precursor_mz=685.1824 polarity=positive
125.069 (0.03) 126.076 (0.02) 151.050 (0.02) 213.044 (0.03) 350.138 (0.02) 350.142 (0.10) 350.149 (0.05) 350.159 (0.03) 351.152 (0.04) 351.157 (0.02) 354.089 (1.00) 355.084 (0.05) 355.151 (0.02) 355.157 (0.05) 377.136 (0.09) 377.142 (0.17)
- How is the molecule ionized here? [2M+Na]+
- What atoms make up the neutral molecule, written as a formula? C16H14FN3O4
- Rings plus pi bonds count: 11
- Substructures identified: amide, benzene ring, morpholine, furan, aryl fluoride
- Compound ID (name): 4-(5-fluoro-1-benzofuran-2-carbonyl)-3-(5-methyl-1,3,4-oxadiazol-2-yl)morpholine
- Structure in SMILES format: C1CN(C(=O)c2cc3cc(F)ccc3o2)C(c2nnc(C)o2)CO1
- Which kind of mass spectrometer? Bruker timsTOF Pro 2
- CE: 40 eV
- Collision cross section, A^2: 255.3
